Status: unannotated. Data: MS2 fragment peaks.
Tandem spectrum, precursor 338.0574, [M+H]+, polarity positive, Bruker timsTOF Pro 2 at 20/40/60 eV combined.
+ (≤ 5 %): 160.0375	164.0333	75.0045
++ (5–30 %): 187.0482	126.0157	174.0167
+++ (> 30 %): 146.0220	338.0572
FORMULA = C15H10F3N3OS
SMILES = s1c(N(C)C(=O)c2ccc(C(F)(F)F)cn2)nc2ccccc12
